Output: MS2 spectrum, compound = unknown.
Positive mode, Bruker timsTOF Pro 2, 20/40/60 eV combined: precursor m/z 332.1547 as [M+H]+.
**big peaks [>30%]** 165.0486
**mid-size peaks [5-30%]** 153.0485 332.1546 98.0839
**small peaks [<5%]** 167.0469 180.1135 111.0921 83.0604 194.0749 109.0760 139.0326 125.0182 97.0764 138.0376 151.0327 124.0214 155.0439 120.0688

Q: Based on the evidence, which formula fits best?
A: C16H21N5OS
Q: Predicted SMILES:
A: Cc1cn2c(CN3CCN(Cc4ccon4)CC3)c(C)nc2s1
Q: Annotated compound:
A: 1-({2,6-dimethylimidazo[2,1-b][1,3]thiazol-5-yl}methyl)-4-[(1,2-oxazol-3-yl)methyl]piperazine
